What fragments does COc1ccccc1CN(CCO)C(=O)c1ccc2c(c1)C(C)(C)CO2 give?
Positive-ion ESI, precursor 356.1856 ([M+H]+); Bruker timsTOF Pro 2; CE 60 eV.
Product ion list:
large [>30%]: 91.0544 [C7H7+]
medium [5-30%]: 121.0651 [C8H9O+], 133.0288 [C8H5O2+], 175.0758 [C11H11O2+]
small [<5%]: 65.0390 [C5H5+], 77.0389 [C6H5+], 93.0701 [C7H9+], 132.0570 [C9H8O+]
Ion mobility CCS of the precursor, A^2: 186.2
